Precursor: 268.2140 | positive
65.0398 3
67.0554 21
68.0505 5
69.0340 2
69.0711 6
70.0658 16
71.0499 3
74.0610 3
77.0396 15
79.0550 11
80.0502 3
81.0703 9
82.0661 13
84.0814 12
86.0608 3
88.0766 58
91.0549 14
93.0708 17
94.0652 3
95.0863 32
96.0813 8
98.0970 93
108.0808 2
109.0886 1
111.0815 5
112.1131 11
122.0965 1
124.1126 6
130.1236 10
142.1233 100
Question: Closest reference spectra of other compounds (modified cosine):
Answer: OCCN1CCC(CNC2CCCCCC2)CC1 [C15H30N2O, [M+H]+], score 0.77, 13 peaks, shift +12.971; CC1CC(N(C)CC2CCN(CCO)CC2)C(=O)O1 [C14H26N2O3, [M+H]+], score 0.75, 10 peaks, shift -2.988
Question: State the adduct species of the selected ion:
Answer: [M+H]+
Question: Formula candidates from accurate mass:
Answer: C10H26FN5O2 (-1.2 ppm), C13H25N5O (+3.0 ppm)
Question: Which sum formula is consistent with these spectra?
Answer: C13H25N5O
Question: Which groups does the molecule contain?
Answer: alcohol; tertiary amine
Question: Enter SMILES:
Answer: C1CCCC(CO)N(Cc2nnnn2C(C)(C)C)C1
Question: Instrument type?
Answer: Bruker timsTOF Pro 2
Question: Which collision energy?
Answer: 60 eV
Question: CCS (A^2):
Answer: 166.9
